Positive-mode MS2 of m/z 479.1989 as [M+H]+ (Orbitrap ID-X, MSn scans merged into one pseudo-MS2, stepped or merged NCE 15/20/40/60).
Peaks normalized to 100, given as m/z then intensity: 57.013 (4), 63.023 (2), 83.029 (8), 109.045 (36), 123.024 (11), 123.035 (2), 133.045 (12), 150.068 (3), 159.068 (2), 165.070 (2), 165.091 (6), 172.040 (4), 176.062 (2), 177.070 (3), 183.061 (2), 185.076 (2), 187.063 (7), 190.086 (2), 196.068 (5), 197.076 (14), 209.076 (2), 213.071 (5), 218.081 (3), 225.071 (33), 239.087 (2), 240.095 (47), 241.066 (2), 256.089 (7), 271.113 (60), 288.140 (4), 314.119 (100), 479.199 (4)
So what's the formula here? C27H27FN2O5
Molecular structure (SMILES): COc1cc2c(cc1OC)C(c1ccc(F)cc1)N(C(=O)NC(Cc1ccccc1)C(=O)O)CC2
